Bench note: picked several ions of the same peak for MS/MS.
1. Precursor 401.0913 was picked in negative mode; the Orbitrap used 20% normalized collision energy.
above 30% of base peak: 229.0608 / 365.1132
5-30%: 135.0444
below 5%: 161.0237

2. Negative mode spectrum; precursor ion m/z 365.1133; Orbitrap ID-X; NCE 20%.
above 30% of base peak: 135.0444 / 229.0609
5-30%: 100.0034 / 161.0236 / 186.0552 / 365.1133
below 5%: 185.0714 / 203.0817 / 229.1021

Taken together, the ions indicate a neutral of 366.1219 from 401.0913 as [M+Cl]-; 366.1206 from 365.1133 as [M-H]-.
{"formula": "C20H18N2O5", "fragments": "from the [M+Cl]- precursor, 365.1132 C20H17N2O5-, 229.0608 C12H9N2O3-, 161.0237 C9H5O3-", "class": "Organic acids and derivatives / Carboxylic acids and derivatives", "smiles": "O=C(C=Cc1ccc(O)c(O)c1)NC(Cc1c[nH]c2ccccc12)C(=O)O", "name": "N-Caffeoyltryptophan", "main_genus": "Coffea"}
